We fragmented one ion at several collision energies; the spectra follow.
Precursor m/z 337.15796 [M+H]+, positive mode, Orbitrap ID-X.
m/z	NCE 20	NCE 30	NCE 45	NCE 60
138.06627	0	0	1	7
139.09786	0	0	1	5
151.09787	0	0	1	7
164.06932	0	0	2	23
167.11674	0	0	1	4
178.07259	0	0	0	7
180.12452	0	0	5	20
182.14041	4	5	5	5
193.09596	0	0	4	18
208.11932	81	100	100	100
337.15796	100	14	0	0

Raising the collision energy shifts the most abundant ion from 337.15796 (C15H19F2N6O+) to 208.11932 (C9H14N5O+).
FRAGMENTS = 208.11932 C9H14N5O+; 193.09596 C8H11N5O+; 180.12452 C8H14N5+; 164.06932 C7H8N4O+
FORMULA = C15H18F2N6O
SMILES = CN(C)c1ncc(NC(=O)Nc2cc(F)cc(F)c2)c(N(C)C)n1
